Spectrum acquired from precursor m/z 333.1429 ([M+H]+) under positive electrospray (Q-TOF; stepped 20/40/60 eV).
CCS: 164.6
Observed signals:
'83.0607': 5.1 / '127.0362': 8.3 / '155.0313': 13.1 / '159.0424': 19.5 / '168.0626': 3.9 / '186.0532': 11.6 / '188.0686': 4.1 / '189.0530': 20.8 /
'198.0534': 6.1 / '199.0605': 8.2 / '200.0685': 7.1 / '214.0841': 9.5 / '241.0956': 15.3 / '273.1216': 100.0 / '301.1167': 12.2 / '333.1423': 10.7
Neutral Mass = 332.1348
Precursor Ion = C15H20F3N2O3+
Formula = C15H19F3N2O3
Rdbe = 6
Smiles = COC(C(=O)N1CCN(OC)CC1)c1ccccc1C(F)(F)F
